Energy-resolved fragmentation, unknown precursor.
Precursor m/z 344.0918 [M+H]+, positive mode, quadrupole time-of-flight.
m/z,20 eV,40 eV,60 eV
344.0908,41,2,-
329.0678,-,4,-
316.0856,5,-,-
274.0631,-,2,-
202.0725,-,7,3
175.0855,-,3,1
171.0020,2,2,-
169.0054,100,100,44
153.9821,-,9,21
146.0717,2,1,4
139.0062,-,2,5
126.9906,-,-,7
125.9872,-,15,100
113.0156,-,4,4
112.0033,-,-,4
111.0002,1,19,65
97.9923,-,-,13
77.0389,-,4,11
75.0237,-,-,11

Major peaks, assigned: 169.0054 C8H6ClO2+; 111.0002 C6H4Cl+; 97.9923 C5H3Cl+; 77.0389 C6H5+; 75.0237 C6H3+. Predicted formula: C16H14ClN5O2. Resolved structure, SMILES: COc1ccc(Cl)cc1C(=O)Nc1ccc(-n2cnnn2)c(C)c1.
